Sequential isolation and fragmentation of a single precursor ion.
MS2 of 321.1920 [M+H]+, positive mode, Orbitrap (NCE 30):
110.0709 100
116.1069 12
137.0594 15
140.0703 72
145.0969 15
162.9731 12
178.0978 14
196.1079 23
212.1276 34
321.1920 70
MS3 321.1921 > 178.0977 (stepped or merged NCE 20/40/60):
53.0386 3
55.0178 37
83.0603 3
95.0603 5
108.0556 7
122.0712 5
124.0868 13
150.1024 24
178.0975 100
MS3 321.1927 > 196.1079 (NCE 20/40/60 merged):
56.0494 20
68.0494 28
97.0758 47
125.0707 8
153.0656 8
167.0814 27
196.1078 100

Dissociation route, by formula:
C16H25N4O3+ -(C7H13NO2)-> C9H12N3O+
- Chemical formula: C16H24N4O3
- Top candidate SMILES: Cn1cc(N2CC(C(=O)N3CCOCC3(C)C)CCC2=O)cn1
